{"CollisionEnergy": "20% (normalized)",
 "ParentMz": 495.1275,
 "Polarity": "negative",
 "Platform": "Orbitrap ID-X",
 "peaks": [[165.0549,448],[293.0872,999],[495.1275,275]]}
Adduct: [M+Cl]-
Formula: C20H28O12
Name: Apiopaeonoside
Smiles: COc1ccc(C(C)=O)c(OC2OC(COC3OCC(O)(CO)C3O)C(O)C(O)C2O)c1
